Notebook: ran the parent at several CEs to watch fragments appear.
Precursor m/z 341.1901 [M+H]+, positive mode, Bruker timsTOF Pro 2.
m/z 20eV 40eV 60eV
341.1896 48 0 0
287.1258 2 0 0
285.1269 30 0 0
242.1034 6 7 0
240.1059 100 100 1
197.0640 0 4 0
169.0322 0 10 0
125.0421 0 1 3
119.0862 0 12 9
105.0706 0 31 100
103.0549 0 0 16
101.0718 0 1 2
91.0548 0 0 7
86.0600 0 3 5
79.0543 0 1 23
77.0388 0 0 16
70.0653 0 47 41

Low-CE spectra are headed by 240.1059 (C12H18NO2S+); high-CE spectra are headed by 105.0706 (C8H9+).
fragments	285.1269 C13H21N2O3S+, 240.1059 C12H18NO2S+, 169.0322 C8H9O2S+, 105.0706 C8H9+, 103.0549 C8H7+, 77.0388 C6H5+, 70.0653 C4H8N+
formula	C17H28N2O3S
smiles	Cc1ccc(C)c(S(=O)(=O)CCN(C)CC(=O)NC(C)(C)C)c1
